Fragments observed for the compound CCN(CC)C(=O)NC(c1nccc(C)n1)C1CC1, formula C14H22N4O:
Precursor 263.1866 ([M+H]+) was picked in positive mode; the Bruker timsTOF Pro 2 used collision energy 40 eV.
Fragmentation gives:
BEGIN PEAKS
[72.0451, 17]
[74.0969, 5]
[80.0493, 2]
[100.0757, 6]
[120.0827, 4]
[131.0604, 7]
[132.0691, 92]
[145.0763, 36]
[147.0925, 100]
END PEAKS
